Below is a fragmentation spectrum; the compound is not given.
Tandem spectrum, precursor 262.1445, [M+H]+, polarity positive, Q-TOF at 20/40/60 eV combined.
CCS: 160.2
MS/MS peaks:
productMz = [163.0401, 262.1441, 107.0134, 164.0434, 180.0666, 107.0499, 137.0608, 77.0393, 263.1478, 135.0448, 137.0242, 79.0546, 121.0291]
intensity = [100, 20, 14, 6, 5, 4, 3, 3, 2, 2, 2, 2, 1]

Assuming [M+H]+, subtracting the adduct gives 262.1445 - 1.0073 = 261.1372 Da for the neutral.
Formula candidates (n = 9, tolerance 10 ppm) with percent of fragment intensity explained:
C8H19N7OS +0.2 ppm, 81%
C15H19NO3 +2.8 ppm, 94%
C13H21F2NS +3.6 ppm, 78%
C10H20ClN5O +6.1 ppm, 15%
C9H20N5O2P +6.7 ppm, 7%
Top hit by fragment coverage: C15H19NO3 [+2.8 ppm, RDBE 7]
Consistent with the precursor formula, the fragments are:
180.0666 C9H10NO3+, loss of C6H10
163.0401 C9H7O3+, loss of C6H13N
107.0499 C7H7O+, loss of C8H13NO2
107.0134 C6H3O2+, loss of C9H17NO
Annotation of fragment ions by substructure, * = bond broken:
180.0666 *NC(=O)c1cccc2c1OCCO2
163.0401 *C(=O)c1cccc2c1OCCO2
The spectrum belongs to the C15H19NO3 compound CCC1(CNC(=O)c2cccc3c2OCCO3)CC1.
